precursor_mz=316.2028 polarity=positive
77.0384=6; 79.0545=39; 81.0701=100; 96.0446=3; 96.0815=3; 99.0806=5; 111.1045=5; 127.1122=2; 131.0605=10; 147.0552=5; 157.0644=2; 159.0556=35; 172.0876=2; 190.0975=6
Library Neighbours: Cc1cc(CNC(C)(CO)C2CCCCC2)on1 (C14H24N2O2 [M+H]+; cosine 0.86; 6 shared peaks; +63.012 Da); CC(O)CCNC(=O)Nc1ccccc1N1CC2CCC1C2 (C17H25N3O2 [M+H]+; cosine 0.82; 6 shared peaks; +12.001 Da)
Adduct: [M+H]+
Formula: C18H25N3O2
Fragments: 159.0556 C9H7N2O+; 81.0701 C6H9+; 79.0545 C6H7+
Smiles: C1(C)(C)C(OCC)CC1N(C)Cc1cc(=O)n2ccccc2n1
Instrument: Bruker timsTOF Pro 2
Collision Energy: 40 eV
Ccs: 178.2
